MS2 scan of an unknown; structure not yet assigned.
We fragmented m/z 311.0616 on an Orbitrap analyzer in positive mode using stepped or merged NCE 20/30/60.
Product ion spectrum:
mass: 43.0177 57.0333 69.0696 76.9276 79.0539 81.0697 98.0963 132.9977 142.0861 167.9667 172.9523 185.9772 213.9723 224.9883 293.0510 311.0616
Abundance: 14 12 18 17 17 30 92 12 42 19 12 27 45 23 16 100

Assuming [M+H]+, what neutral mass results? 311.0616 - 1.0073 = 310.0543 Da.
Only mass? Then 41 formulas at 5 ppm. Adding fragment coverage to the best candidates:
C14H15ClN2O2S +0.2 ppm, 93%
C7H14F3N2O6P +0.5 ppm, 91%
C13H15N2O3PS +0.7 ppm, 93%
Coverage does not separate C14H15ClN2O2S from C13H15N2O3PS; the formula is C14H15ClN2O2S (+0.2 ppm, RDBE 8).
Main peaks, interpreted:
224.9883 C9H6ClN2OS+, loss of C5H10O
167.9667 C7H3ClNS+, loss of C7H13NO2
142.0861 C7H12NO2+, loss of C7H4ClNS
98.0963 C6H12N+, loss of C8H4ClNO2S
81.0697 C6H9+, loss of C8H7ClN2O2S
79.0539 C6H7+, loss of C8H9ClN2O2S
69.0696 C5H9+, loss of C9H7ClN2O2S
Possible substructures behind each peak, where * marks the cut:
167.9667 *c1nc2cc(Cl)ccc2s1
142.0861 *C(=O)N1CCC(CO)CC1
98.0963 *CC1CCN(*)CC1
In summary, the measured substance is O=C(c1nc2cc(Cl)ccc2s1)N1CCC(CO)CC1, of composition C14H15ClN2O2S.
